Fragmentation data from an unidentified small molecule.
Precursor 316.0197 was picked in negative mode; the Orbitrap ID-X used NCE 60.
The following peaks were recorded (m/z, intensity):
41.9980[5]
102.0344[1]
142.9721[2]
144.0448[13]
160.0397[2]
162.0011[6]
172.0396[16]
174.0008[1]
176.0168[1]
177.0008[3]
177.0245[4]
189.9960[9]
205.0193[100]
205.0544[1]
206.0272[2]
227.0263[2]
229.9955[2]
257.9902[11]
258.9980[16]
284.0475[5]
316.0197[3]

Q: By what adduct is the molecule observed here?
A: [M-H]-
Q: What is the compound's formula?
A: C16H12ClNO2S
Q: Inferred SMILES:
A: Cn1c(=O)c(Sc2ccc(Cl)cc2)c(O)c2ccccc21
